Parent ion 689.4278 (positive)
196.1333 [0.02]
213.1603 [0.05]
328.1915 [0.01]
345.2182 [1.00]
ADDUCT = [2M+H]+
NEUTRAL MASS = 344.2100
FORMULA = C20H28N2O3
RDBE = 8
GROUPS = amide; benzene ring; piperidine
SMILES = Cc1cccc(CC(=O)N2CCC(CC3OCCC3C(N)=O)CC2)c1
NAME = (2R,3R)-2-({1-[2-(3-methylphenyl)acetyl]piperidin-4-yl}methyl)oxolane-3-carboxamide
INSTRUMENT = Bruker timsTOF Pro 2
COLLISION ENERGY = 40 eV
CCS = 258.5
